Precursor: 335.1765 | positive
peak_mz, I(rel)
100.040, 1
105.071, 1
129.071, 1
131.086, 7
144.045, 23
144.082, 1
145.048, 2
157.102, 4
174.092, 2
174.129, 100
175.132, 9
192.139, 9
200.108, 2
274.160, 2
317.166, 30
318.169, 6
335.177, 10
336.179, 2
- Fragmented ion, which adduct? [M+H]+
- Chemical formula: C21H22N2O2
- Losses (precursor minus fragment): H2O (water) to 317.166
- Groups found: amide, alcohol, benzene ring, indole, piperidine
- Give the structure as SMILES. O=C(c1cc2ccccc2[nH]1)N1CCC(c2ccccc2CO)CC1
- Which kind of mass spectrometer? Bruker timsTOF Pro 2
- CE: 20 eV
